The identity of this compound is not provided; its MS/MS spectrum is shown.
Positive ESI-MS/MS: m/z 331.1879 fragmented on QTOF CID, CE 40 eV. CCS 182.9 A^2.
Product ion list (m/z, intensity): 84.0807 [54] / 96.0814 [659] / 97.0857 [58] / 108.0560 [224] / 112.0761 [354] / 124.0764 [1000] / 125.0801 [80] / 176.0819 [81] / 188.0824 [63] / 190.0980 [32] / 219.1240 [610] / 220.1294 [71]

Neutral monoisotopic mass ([M+H]+): 331.1879 - 1.0073 = 330.1806 Da
Accurate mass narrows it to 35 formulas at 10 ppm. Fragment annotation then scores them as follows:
C16H22N6O2 +0.6 ppm, 98%
C11H25F3N6S -2.2 ppm, 91%
C16H27FN2O2S +8.8 ppm, 96%
Rather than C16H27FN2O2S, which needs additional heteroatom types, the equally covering C16H22N6O2 is selected (+0.6 ppm, RDBE 9).
Here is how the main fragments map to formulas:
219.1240 C11H15N4O+, loss of C5H8N2O
188.0824 C10H10N3O+, loss of C6H13N3O
176.0819 C9H10N3O+, loss of C7H13N3O
124.0764 C7H10NO+, loss of C9H13N5O
112.0761 C6H10NO+, loss of C10H13N5O
108.0560 C5H6N3+, loss of C11H17N3O2
96.0814 C6H10N+, loss of C10H13N5O2
Substructure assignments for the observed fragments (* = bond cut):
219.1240 *CN1CCC(C(=O)Nc2ncccn2)CC1
188.0824 *CCC(CC*)C(=O)Nc1ncccn1
124.0764 *CN1CCC(C(*)=O)CC1
112.0761 *C(=O)C1CCN(*)CC1
It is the C16H22N6O2 compound drawn as CCCc1noc(CN2CCC(C(=O)Nc3ncccn3)CC2)n1.
